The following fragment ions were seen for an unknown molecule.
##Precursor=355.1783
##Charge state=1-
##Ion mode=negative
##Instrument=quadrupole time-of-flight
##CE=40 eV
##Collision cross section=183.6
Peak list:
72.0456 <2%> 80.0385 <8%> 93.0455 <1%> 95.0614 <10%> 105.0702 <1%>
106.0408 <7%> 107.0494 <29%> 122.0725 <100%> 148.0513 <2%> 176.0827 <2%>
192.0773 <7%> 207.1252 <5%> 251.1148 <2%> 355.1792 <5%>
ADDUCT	[M-H]-
FORMULA	C19H24N4O3
SMILES	Cc1ccccc1CN(C)C(=O)C1CCC(C(=O)O)N1c1cnn(C)c1
